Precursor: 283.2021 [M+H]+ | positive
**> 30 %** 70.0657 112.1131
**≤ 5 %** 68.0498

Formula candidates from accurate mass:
C15H26N2O3 (+1.7 ppm), C12H27FN2O4 (-2.3 ppm), C13H23FN6 (-7.1 ppm), C15H29ClF2 (+7.9 ppm), C15H26F4 (-7.9 ppm); 10 CHNOPSFCl formulas within 10 ppm
Which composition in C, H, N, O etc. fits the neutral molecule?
C15H26N2O3
Ion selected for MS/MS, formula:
C15H27N2O3+
Substructure-indicative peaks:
70.0657 = pyrrolinium (proline/pyrrolidine immonium)
Rings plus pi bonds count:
4
SMILES:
C(C)(C)N1CCCC1C(=O)N1CCC(CC(=O)O)CC1
MS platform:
Bruker timsTOF Pro 2
Collision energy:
60 eV
CCS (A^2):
167.8
